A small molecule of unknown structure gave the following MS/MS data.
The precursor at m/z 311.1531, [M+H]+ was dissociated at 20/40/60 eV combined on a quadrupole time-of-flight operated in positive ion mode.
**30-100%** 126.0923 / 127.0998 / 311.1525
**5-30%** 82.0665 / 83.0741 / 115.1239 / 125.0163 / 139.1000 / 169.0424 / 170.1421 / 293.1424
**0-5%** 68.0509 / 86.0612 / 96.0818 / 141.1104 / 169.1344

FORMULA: C16H23ClN2O2
SMILES: CNCC1CCN(C(=O)C(C)Oc2ccc(Cl)cc2C)C1
